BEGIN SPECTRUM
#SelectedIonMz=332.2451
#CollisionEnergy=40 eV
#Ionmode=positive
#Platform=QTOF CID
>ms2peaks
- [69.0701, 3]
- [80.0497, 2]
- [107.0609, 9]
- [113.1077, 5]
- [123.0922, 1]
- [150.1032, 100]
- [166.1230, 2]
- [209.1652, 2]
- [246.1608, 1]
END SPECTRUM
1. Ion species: [M+H]+
2. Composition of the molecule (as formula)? C18H29N5O
3. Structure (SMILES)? Cc1cnc(C)c(NCCN2CCN(C(=O)C3CCCC3)CC2)n1
4. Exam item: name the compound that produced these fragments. N-[2-(4-cyclopentanecarbonylpiperazin-1-yl)ethyl]-3,6-dimethylpyrazin-2-amine
